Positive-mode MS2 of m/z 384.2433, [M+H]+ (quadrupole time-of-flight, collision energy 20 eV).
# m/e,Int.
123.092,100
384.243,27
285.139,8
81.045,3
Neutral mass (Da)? 383.2355. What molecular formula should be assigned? C18H33N5O2S. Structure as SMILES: C1CCN(S(=O)(=O)N2CCCC(C)C2)CCN1Cc1cnn(CCC)c1. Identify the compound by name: 1-[(3-methylpiperidin-1-yl)sulfonyl]-4-[(1-propyl-1H-pyrazol-4-yl)methyl]-1,4-diazepane.
